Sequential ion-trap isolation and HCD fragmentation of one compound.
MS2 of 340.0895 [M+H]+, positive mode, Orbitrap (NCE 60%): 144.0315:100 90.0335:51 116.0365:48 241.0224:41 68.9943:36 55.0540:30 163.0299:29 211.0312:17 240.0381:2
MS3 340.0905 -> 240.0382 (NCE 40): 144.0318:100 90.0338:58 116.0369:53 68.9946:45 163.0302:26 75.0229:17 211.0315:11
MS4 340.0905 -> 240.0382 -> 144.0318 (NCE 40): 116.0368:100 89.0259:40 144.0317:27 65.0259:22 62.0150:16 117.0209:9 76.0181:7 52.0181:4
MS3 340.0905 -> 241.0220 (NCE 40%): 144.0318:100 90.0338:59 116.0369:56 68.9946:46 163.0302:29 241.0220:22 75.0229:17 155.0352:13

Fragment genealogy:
C15H13F3N3O3+ -(C5H8O2)-> C10H5F3N3O+ -(C2HF3N)-> C8H4N2O+
C15H13F3N3O3+ -(C5H9NO)-> C10H4F3N2O2+
{"formula": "C15H12F3N3O3", "name": "6-{3-[5-(trifluoromethyl)-1,2,4-oxadiazol-3-yl]benzoyl}-3-oxa-6-azabicyclo[3.1.1]heptane", "smiles": "O=C(c1cccc(-c2noc(C(F)(F)F)n2)c1)N1C2COCC1C2"}
